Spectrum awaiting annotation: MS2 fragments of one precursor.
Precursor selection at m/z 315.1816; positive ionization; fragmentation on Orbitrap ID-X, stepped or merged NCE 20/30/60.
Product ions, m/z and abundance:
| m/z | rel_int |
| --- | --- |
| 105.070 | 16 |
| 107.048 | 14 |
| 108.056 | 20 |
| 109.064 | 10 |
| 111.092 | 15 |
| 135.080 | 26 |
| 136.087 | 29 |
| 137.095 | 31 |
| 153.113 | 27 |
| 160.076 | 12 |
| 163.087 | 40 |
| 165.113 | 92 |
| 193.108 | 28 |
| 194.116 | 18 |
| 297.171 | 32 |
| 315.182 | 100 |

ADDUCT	[M+H]+
FORMULA	C17H22N4O2
SMILES	CCn1cc(C=NNC(=O)COc2cccc(C)c2C)c(C)n1
NAME	2-(2,3-dimethylphenoxy)-N'-[(E)-(1-ethyl-3-methyl-1H-pyrazol-4-yl)methylidene]acetohydrazide
